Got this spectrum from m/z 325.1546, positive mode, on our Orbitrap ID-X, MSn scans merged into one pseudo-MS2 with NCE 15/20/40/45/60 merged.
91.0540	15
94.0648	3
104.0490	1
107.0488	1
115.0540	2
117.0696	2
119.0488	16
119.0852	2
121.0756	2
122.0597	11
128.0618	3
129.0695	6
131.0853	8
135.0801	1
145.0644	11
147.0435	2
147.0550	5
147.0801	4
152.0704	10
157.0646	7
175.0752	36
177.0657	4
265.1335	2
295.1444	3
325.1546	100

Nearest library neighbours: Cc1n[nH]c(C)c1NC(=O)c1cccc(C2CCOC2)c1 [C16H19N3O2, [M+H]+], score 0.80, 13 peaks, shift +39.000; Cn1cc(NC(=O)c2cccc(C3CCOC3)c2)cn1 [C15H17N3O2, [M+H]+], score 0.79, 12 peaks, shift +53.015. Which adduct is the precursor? [M+H]+. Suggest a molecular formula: C19H20N2O3. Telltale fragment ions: 91.0540 = benzyl/tropylium. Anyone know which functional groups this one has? amide, benzene ring, pyridine. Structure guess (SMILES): O=C(Nc1cnc2c(c1)COCC2)c1cccc(C2CCOC2)c1.
